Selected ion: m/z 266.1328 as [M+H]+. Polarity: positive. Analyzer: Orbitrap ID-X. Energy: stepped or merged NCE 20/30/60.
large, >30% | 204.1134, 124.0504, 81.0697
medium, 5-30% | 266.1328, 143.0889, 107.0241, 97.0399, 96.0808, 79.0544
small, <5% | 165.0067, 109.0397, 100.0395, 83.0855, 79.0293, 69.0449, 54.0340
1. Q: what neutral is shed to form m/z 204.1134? C2H6S
2. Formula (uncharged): C13H19N3OS
3. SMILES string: CCSC1CCCC(NC(=O)c2cncnc2)C1
